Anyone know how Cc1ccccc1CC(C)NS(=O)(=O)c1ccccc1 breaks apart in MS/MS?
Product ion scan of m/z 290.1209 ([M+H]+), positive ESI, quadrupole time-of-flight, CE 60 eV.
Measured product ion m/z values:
77.039:22[C6H5+] 79.055:16[C6H7+] 103.055:14[C8H7+] 105.070:100[C8H9+]
CCS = 170.4
